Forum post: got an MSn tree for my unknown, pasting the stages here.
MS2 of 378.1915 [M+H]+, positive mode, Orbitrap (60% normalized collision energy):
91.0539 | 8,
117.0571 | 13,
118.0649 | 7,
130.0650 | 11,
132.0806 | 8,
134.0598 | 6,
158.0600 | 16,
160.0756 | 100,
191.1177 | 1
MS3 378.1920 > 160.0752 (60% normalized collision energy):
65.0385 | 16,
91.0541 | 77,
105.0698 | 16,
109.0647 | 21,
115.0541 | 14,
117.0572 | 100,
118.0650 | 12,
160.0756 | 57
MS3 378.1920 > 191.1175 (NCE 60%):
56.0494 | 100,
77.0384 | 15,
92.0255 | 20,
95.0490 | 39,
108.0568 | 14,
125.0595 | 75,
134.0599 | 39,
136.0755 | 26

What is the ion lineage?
C21H24N5O2+ -(C11H14N4O)-> C10H10NO+
C21H24N5O2+ -(C10H9N3O)-> C11H15N2O+
Provide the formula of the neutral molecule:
C21H23N5O2
Assigned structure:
Cc1ccc(-n2cc(C(=O)N3CCN(c4cccc(OC)c4)CC3)nn2)cc1
Known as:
1-(3-methoxyphenyl)-4-[1-(4-methylphenyl)-1H-1,2,3-triazole-4-carbonyl]piperazine
